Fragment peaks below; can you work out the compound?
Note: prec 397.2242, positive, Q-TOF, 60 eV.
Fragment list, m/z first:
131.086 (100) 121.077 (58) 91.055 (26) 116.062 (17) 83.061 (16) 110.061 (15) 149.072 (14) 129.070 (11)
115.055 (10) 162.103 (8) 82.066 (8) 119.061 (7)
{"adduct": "[M+H]+", "formula": "C22H28N4O3", "groups": "amide, lactam, methoxy, benzene ring, imidazole", "smiles": "C1CCc2ccc(CNC(=O)C3CC(=O)N(CCOC)C3c3nccn3C)cc21"}
